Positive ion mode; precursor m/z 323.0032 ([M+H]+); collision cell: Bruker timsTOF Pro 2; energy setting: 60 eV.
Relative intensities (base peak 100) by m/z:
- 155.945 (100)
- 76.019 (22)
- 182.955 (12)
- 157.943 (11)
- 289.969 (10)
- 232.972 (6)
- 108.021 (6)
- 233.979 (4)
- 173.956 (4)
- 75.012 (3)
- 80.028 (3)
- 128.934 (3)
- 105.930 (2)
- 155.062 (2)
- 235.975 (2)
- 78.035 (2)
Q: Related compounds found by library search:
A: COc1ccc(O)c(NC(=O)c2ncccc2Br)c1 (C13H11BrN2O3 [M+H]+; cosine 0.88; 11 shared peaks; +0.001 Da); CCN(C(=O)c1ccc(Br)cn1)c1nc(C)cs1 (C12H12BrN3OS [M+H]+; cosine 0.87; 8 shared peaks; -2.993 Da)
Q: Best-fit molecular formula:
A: C13H11BrN2O3
Q: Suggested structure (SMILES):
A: O(C)c1cccc(NC(=O)c2ccc(Br)cn2)c1O
